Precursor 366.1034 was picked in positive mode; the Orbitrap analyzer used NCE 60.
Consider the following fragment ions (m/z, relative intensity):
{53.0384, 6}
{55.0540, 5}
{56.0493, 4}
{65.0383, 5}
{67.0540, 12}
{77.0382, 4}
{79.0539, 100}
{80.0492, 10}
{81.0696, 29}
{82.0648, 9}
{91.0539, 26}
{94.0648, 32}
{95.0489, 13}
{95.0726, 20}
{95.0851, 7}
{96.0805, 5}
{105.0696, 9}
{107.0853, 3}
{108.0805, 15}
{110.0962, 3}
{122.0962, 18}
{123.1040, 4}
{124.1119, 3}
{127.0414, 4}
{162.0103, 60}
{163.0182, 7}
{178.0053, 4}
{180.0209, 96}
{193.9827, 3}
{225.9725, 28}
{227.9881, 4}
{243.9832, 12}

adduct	[M+H]+
candidate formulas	C17H20ClN3O2S (-1.0 ppm), C18H21ClNO3P (+3.7 ppm), C8H19ClF2N7O3P (+4.8 ppm); 56 CHNOPSFCl formulas within 5 ppm
formula	C17H20ClN3O2S
smiles	NCC1CN(S(=O)(=O)c2cccc3c(Cl)ccnc23)C2(CCC2)C1
